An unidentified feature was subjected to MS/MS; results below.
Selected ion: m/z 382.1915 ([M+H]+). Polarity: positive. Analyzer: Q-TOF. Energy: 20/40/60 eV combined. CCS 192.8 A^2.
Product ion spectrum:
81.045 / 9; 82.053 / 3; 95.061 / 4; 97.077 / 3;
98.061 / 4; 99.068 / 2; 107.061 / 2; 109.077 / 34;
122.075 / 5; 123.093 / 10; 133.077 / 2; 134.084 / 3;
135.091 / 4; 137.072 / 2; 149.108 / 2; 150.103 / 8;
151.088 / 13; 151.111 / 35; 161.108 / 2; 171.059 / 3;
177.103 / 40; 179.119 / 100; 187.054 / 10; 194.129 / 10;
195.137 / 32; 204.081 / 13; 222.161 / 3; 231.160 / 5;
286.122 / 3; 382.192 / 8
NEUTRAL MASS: 381.1835
PRECURSOR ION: C17H28N5O3S+
FRAGMENTS: 179.119 C10H15N2O+, 177.103 C10H13N2O+, 151.088 C8H11N2O+, 123.093 C7H11N2+, 109.077 C6H9N2+
FORMULA: C17H27N5O3S
GROUPS: sulfonamide, imidazole, pyrazole
SMILES: CCn1cc(C2OCCCC2NS(=O)(=O)c2cn(CC(C)C)cn2)cn1
